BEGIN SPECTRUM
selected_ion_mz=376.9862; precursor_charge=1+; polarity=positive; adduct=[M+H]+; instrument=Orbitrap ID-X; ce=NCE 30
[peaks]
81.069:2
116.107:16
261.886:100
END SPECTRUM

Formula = C13H18Br2N2O
Precursor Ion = C13H19Br2N2O+
Smiles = Nc1c(Br)cc(Br)cc1CNC1CCC(O)CC1
